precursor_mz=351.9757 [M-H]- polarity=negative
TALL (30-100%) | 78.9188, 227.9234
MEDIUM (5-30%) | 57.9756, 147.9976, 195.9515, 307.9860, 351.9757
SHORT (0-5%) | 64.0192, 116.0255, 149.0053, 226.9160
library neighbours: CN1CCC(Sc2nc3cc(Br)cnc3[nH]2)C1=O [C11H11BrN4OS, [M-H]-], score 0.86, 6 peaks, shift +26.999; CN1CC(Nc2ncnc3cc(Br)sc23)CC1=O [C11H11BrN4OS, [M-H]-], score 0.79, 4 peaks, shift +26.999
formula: C13H12BrN3O2S
fragments: 307.9860 C12H11BrN3S-, 227.9234 C6H3BrN3S-, 195.9515 C6H3BrN3-, 147.9976 C6H2N3S-, 116.0255 C6H2N3-, 78.9188 Br-
neutral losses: CO2 (carbon dioxide) to 307.9860
smiles: C1CC12CC(CSc1nc3ncc(Br)cc3[nH]1)OC2=O
instrument: Orbitrap ID-X, MSn scans merged into one pseudo-MS2
collision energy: NCE 20/30/40/60 merged
